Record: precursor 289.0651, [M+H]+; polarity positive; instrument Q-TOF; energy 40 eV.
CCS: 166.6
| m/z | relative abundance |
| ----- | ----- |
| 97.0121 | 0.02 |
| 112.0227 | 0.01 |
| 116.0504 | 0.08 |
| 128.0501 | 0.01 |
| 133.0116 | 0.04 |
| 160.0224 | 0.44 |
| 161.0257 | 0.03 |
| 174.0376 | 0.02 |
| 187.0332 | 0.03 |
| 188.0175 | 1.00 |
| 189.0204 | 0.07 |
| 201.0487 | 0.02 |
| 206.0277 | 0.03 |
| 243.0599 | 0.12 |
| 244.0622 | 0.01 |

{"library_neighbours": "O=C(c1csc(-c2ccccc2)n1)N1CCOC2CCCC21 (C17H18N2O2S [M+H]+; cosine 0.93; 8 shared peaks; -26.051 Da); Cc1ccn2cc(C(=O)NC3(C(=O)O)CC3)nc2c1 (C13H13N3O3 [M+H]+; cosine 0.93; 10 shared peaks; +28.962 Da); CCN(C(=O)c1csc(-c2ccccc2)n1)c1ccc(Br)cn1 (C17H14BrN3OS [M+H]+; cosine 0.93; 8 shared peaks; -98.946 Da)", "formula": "C14H12N2O3S", "fragments": "243.0599 C13H11N2OS+; 188.0175 C10H6NOS+; 187.0332 C10H7N2S+; 160.0224 C9H6NS+", "smiles": "O=C(NC1(C(=O)O)CC1)c1csc(-c2ccccc2)n1"}
